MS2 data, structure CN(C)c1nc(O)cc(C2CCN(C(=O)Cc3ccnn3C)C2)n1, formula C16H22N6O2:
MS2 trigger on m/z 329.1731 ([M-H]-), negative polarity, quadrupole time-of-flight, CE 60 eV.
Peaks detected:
s over 30%: m/z 164.0829 [C8H10N3O-]
m 5 to 30%: m/z 135.0568 [C7H7N2O-],207.1192
